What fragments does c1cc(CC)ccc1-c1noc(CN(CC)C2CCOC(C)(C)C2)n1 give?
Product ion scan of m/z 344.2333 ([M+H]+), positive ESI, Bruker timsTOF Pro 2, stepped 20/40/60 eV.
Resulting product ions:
83.0856 46 C6H11+
85.0649 126 C5H9O+
86.0965 107 C5H12N+
113.0962 54 C7H13O+
114.0916 720 C6H12NO+
170.1544 999 C10H20NO+
344.2329 33 C20H30N3O2+
CCS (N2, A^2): 194.2
